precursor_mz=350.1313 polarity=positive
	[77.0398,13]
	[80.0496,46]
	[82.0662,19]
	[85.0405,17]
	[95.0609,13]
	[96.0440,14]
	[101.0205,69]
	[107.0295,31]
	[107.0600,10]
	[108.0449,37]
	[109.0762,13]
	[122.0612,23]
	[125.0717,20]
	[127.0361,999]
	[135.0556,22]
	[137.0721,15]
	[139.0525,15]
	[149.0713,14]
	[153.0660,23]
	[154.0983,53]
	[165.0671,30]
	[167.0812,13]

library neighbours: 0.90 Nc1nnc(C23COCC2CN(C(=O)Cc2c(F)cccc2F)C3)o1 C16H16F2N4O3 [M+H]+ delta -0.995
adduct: [M+H]+
candidate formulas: C17H17F2N3O3 (+0.6 ppm), C10H17F2N9OS (-1.3 ppm), C10H20FN9S2 (-7.7 ppm); 78 CHNOPSFCl formulas within 10 ppm
formula: C17H17F2N3O3
fragments: 127.0361 C7H5F2+; 108.0449 C6H6NO+; 107.0295 C7H4F+; 80.0496 C5H6N+
smiles: Cc1nnc(C23COCC2CN(C(=O)Cc2cccc(F)c2F)C3)o1
instrument: Bruker timsTOF Pro 2
collision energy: 60 eV
ccs: 170.7
